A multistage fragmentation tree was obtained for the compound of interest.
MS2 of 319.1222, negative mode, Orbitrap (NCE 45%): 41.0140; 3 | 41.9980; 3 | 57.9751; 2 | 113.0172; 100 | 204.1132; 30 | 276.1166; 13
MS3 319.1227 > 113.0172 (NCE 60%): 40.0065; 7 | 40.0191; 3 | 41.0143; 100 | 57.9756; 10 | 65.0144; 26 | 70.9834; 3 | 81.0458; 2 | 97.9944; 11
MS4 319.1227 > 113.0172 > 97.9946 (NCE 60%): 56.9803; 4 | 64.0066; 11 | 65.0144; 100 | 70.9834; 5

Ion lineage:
C15H19N4O2S- -(C11H14N2O2)-> C4H5N2S- -(CH3)-> C3H2N2S-
Adduct	[M-H]-
Formula	C15H20N4O2S
Smiles	CC(C)CC(C(=O)Nc1nc(CC(N)=O)cs1)n1cccc1
Name	N-[4-(2-amino-2-oxoethyl)-1,3-thiazol-2-yl]-4-methyl-2-(1H-pyrrol-1-yl)pentanamide
